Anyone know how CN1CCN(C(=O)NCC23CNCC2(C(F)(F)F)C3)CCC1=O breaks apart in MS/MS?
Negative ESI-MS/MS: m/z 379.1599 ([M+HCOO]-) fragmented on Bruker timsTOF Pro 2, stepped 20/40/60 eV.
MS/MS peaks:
| MZ | intensity [%] |
| :--- | :--- |
| 84.0459 | 2.1 |
| 122.0405 | 2.0 |
| 127.0873 | 7.1 |
| 139.0672 | 8.6 |
| 159.0736 | 4.1 |
| 185.0524 | 3.6 |
| 191.0384 | 3.8 |
| 228.0957 | 5.0 |
| 248.1010 | 13.8 |
| 313.1479 | 10.1 |
| 333.1551 | 100.0 |
| 339.1010 | 20.1 |
| 341.0992 | 6.9 |
| 379.1599 | 4.5 |
Ion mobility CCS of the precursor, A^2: 183.5
